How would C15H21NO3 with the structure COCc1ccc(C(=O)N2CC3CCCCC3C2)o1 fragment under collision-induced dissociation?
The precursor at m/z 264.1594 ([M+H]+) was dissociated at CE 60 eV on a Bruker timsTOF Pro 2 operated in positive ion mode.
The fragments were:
67.0546, 29; 68.0259, 15; 77.0388, 10; 79.0179, 10; 79.0544, 19; 80.0258, 23; 81.0338, 67; 81.0699, 19; 83.0491, 13; 91.0541, 10; 95.0853, 14; 108.0208, 18; 108.0446, 28; 109.1015, 9; 111.0446, 100; 139.0397, 34
